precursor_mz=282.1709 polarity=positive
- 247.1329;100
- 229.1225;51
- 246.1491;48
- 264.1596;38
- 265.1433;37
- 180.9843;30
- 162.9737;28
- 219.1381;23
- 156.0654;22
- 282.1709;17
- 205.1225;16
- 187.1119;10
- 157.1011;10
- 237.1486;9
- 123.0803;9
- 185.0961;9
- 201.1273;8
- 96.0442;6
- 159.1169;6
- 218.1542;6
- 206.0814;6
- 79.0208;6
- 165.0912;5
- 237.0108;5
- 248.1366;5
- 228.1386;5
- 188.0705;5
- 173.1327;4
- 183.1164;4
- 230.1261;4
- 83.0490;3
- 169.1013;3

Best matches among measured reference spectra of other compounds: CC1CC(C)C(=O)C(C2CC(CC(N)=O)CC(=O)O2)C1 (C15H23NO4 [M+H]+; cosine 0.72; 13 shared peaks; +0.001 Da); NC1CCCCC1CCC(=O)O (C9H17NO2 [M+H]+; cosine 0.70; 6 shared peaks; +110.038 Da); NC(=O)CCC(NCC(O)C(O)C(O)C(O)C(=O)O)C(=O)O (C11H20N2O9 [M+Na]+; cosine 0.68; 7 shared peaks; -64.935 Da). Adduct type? [M+H]+. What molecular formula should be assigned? C15H23NO4. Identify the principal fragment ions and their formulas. 265.1433 C15H21O4+; 264.1596 C15H22NO3+; 247.1329 C15H19O3+; 246.1491 C15H20NO2+; 229.1225 C15H17O2+. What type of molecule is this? Lipids and lipid-like molecules > Fatty Acyls > Fatty acids and conjugates. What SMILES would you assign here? CC1CC(=CCC(CC(N)=O)CC(=O)O)C(=O)C(C)C1. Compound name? Secocycloheximide A. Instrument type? Orbitrap ID-X. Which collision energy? 20% (normalized).
